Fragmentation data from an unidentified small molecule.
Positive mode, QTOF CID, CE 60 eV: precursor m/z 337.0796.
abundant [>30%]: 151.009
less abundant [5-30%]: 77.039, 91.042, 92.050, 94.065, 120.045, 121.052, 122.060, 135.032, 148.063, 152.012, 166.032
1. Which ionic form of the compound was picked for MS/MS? [M+H]+
2. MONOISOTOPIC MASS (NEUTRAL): 336.0715
3. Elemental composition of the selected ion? C14H17N4O2S2+
4. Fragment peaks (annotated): 122.060 C7H8NO+; 120.045 C7H6NO+; 94.065 C6H8N+; 91.042 C6H5N+; 77.039 C6H5+
5. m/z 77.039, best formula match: C6H5+
6. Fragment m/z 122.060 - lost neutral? C7H9N3OS2
7. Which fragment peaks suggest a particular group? 77.039 = phenyl
8. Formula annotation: C14H16N4O2S2
9. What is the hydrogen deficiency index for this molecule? 9
10. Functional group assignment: amide, methoxy, aniline nitrogen, thioether, benzene ring
11. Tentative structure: COc1ccccc1Nc1nnc(SCC(=O)NC2CC2)s1
